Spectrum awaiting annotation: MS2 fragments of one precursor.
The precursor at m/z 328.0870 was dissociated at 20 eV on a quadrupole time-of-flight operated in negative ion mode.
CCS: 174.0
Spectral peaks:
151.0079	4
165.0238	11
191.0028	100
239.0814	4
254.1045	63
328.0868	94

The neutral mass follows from [M-H]- as 328.0870 + 1.0073 = 329.0943 Da.
Formula: C15H15N5O2S, -1.1 ppm, RDBE 11 (one of 58 candidates at 10 ppm).
So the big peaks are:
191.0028 C7H3N4OS-, loss of C8H11NO
165.0238 C6H5N4S-, loss of C9H9NO2
151.0079 C5H3N4S-, loss of C10H11NO2
Bond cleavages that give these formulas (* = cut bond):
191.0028 *C(=O)CSc1ncnc2[nH]cnc12
165.0238 *CSc1ncnc2[nH]cnc12
151.0079 *Sc1ncnc2[nH]cnc12
In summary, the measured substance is COc1ccc(C)cc1NC(=O)CSc1ncnc2[nH]cnc12, of composition C15H15N5O2S.
